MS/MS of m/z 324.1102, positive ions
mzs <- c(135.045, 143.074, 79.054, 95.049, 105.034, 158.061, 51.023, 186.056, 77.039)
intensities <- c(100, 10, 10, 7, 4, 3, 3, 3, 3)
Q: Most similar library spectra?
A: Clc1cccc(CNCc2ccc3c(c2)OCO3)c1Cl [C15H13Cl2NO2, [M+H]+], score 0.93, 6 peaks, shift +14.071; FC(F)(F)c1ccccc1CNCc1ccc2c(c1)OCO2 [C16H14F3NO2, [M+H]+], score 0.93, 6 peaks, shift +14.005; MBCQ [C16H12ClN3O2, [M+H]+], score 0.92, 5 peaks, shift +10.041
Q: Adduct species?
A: [M+H]+
Q: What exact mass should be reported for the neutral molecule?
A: 323.1018
Q: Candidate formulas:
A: C9H18F4N3O3P (+2.3 ppm), C8H15ClFN9O2 (+2.5 ppm), C16H13N5O3 (+3.4 ppm), C12H18FNO8 (+4.0 ppm); 28 CHNOPSFCl formulas within 5 ppm
Q: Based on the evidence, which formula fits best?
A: C16H13N5O3
Q: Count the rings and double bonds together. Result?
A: 13
Q: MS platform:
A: Orbitrap ID-X
Q: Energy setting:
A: NCE 60
